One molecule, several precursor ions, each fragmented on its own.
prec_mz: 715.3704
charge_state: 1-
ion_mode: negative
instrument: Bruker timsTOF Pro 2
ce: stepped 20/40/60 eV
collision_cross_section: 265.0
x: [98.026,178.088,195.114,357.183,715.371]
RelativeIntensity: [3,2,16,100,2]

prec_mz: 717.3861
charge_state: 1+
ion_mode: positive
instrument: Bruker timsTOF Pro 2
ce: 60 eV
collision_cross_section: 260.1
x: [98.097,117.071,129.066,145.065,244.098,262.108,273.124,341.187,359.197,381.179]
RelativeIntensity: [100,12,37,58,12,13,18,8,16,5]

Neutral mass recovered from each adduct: 358.1888 from 715.3704 as [2M-H]-, 358.1894 from 717.3861 as [2M+H]+.
- So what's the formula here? C20H26N2O4
- Label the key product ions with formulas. from the [2M+H]+ precursor, 359.197 C20H27N2O4+; 273.124 C15H17N2O3+; 145.065 C10H9O+; 129.066 C5H9N2O2+; 98.097 C6H12N+
- Proposed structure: O=C(O)C(CNC(=O)C1CC(=O)N(C2CCCC2)C1)Cc1ccccc1
